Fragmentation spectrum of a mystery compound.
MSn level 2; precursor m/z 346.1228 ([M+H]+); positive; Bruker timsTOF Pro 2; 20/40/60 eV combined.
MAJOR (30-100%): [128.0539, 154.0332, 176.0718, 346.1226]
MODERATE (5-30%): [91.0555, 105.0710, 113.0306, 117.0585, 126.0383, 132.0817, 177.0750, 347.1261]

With [M+H]+ as the ion type, we get M = 346.1228 - 1.0073 = 345.1155.
Within 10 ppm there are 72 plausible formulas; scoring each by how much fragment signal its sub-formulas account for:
C14H20FN3O4S -1.0 ppm, 95%
C17H19N3O3S +2.4 ppm, 95%
C15H24NO4PS -2.4 ppm, 95%
C16H24ClNO3S -3.0 ppm, 95%
C15H16FN7S -4.8 ppm, 95%
Coverage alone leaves C17H19N3O3S and C15H16FN7S tied. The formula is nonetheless C17H19N3O3S (+2.4 ppm, RDBE 10).
Interpreting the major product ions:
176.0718 C10H10NO2+, loss of C7H10N2OS
154.0332 C7H8NOS+, loss of C10H12N2O2
128.0539 C6H10NS+, loss of C11H10N2O3
126.0383 C6H8NS+, loss of C11H12N2O3
117.0585 C8H7N+, loss of C9H13N2O3S
Which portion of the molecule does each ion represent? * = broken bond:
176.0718 *Cc1cccc(N2CCOC2=O)c1
154.0332 *C(=O)c1sc(CC)nc1C
128.0539 *c1sc(CC)nc1C
126.0383 *c1sc(CC)nc1C
The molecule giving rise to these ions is CCc1nc(C)c(C(=O)NCc2cccc(N3CCOC3=O)c2)s1 (C17H19N3O3S).
Exact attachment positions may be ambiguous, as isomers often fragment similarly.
